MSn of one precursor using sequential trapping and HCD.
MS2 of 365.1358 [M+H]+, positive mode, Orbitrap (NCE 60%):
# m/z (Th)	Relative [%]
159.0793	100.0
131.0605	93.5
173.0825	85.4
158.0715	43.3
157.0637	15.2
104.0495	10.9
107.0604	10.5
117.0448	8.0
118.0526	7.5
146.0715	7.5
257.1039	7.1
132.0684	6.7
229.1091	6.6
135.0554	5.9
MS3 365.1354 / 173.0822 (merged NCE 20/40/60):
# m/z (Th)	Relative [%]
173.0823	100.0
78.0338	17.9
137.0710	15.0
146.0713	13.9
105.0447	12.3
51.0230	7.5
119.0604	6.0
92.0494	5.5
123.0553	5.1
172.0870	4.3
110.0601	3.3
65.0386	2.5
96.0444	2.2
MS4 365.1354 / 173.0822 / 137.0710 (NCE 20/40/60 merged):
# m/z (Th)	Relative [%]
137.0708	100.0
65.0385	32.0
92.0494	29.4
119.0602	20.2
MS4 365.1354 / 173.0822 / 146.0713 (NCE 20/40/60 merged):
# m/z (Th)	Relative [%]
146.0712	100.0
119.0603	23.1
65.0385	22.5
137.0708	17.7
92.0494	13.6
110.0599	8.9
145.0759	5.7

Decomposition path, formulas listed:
C18H17N6O3+, minus C9H8N2O3 gives C9H9N4+, minus CHN gives C8H8N3+
Question: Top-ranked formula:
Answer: C18H16N6O3
Question: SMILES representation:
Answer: O=C(CCc1nc(-c2ccco2)no1)NCc1ccnc(-n2ccnc2)c1
